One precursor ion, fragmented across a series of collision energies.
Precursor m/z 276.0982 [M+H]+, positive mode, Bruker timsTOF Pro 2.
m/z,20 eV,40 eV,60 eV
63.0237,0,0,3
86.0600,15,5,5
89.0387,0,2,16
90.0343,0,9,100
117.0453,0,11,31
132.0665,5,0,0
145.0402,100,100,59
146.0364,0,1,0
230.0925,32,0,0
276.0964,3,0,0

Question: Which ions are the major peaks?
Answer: 230.0925 C12H12N3O2+, 145.0402 C8H5N2O+, 117.0453 C7H5N2+, 86.0600 C4H8NO+
Question: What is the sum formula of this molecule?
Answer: C13H13N3O4
Question: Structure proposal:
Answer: c1ccc2[nH]nc(C(=O)N3CCOCC3C(=O)O)c2c1
Question: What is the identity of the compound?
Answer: 4-(1H-indazole-3-carbonyl)morpholine-3-carboxylic acid
